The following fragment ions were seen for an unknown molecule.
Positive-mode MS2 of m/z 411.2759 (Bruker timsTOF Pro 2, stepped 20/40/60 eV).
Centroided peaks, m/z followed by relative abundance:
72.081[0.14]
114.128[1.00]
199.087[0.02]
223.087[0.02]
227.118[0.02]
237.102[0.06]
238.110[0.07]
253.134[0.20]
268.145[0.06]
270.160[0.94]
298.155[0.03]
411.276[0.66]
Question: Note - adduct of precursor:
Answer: [M+H]+
Question: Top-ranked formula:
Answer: C24H34N4O2
Question: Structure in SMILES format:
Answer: CCCC(NC(C)C)C(=O)N1CCC(c2nccc(-c3ccccc3OC)n2)CC1
